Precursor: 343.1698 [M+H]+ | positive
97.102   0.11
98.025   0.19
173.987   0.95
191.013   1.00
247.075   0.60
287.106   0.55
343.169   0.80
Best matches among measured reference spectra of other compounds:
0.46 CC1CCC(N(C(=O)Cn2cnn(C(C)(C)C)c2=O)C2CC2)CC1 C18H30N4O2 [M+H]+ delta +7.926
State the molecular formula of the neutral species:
C16H26N2O4S
Compound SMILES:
CC1CCCCC1NC(=O)c1ccc(S(=O)(=O)NC(C)(C)C)o1
Which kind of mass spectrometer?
Bruker timsTOF Pro 2
CE:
20/40/60 eV combined
